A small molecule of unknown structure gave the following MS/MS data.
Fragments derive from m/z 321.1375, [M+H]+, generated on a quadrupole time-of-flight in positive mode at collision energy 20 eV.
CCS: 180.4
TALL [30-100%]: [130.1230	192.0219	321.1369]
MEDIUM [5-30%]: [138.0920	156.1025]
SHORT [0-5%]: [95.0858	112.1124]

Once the [M+H]+ adduct is accounted for, M = 321.1375 - 1.0073 = 320.1302 Da.
Mass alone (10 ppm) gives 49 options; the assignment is C17H21ClN2O2, error +3.3 ppm, RDBE 8.
Reading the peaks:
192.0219 C10H7ClNO+, loss of C7H15NO
156.1025 C8H14NO2+, loss of C9H8ClN
138.0920 C8H12NO+, loss of C9H10ClNO
130.1230 C7H16NO+, loss of C10H6ClNO
112.1124 C7H14N+, loss of C10H8ClNO2
95.0858 C7H11+, loss of C10H11ClN2O2
Record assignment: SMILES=Cc1cc(Cl)cc2cc(C(=O)N3CCC(CO)CC3C)[nH]c12; formula=C17H21ClN2O2
